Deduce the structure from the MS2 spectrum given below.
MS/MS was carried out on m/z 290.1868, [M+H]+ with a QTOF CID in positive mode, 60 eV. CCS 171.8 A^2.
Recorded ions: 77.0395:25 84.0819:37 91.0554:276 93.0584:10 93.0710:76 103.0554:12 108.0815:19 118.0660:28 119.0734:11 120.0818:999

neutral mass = 289.1790
precursor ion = C16H24N3O2+
fragments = 120.0818 C8H10N+; 93.0710 C7H9+; 91.0554 C7H7+; 84.0819 C5H10N+
diagnostic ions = 77.0395 = phenyl
formula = C16H23N3O2
rdbe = 7
groups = amide; secondary amine; benzene ring
smiles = Cc1cccc(N(CCC(N)=O)C(=O)CNCC2CC2)c1
